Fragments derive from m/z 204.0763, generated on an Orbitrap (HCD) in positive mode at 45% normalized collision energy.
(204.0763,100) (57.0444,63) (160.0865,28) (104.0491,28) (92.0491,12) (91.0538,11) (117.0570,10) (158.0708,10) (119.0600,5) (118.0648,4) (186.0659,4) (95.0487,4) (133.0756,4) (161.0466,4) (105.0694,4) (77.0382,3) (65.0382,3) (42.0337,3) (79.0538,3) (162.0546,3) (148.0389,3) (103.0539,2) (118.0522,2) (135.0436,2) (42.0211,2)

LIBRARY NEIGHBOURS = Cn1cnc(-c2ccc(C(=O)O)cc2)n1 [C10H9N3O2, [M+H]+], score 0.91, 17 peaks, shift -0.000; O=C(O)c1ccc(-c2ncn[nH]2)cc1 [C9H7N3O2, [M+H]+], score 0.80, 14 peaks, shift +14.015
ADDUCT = [M+H]+
CANDIDATE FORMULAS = C7H13ClF3N (+0.8 ppm), C5H10ClN7 (+2.0 ppm), C10H9N3O2 (-2.2 ppm), C5H9F4N3O (+4.2 ppm)
FORMULA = C10H9N3O2
SMILES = O=C(O)c1ccc(-c2ncnn2C)cc1
